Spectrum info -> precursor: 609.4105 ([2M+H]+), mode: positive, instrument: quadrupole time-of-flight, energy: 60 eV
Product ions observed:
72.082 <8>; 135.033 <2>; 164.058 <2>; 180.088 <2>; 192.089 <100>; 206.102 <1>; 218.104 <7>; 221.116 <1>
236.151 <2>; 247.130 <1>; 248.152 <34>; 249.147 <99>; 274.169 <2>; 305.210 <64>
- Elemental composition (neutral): C15H24N6O
- Structure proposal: CN1CCCN(c2nc3c(cnn3C(C)(C)C)c(=O)[nH]2)CC1
